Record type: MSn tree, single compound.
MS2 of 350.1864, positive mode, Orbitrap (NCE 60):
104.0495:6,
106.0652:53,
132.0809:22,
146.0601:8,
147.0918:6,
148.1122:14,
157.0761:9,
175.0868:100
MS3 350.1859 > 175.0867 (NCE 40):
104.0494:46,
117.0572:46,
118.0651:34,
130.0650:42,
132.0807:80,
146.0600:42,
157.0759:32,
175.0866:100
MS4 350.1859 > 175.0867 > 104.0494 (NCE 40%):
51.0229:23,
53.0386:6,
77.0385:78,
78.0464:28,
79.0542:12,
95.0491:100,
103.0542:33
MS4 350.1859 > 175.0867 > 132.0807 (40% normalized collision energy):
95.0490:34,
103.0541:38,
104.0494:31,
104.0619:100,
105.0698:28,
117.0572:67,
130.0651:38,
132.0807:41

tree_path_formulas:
C21H24N3O2+ -(C11H13NO)-> C10H11N2O+ -(C3H5NO)-> C7H6N+
C21H24N3O2+ -(C11H13NO)-> C10H11N2O+ -(CHNO)-> C9H10N+
1. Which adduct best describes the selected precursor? [M+H]+
2. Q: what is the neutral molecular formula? C21H23N3O2
3. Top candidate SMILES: CC1CCc2ccccc2N1C(=O)CNc1ccc2c(c1)C(=O)NCC2
4. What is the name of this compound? 7-{[2-(2-methyl-1,2,3,4-tetrahydroquinolin-1-yl)-2-oxoethyl]amino}-1,2,3,4-tetrahydroisoquinolin-1-one
